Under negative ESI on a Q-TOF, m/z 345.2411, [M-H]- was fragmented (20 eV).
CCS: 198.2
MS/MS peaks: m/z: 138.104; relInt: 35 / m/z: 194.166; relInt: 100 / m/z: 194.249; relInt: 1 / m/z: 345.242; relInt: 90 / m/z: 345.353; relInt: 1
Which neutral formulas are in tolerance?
C18H30N6O (+0.8 ppm), C17H35ClN4O (-4.5 ppm), C13H30F4N6 (+4.5 ppm), C20H36F2S (-6.4 ppm); 14 CHNOPSFCl formulas within 10 ppm
Q: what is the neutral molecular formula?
C18H30N6O
Assign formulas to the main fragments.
194.166 C11H20N3-, 138.104 C7H12N3-
In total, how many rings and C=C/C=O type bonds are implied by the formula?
7
SMILES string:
CC(C)(C)c1cc(NC(=O)NCCCn2ccnc2)n(C(C)(C)C)n1
